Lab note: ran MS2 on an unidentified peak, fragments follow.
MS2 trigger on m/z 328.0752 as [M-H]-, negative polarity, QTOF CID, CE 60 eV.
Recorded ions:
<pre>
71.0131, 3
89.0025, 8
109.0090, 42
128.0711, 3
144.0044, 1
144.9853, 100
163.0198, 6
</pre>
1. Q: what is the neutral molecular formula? C15H17ClFNO4
2. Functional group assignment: carboxylic acid, amide, benzene ring, piperidine, aryl fluoride, aryl chloride
3. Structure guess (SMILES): CC(Oc1ccc(F)cc1Cl)C(=O)N1CCC(C(=O)O)CC1
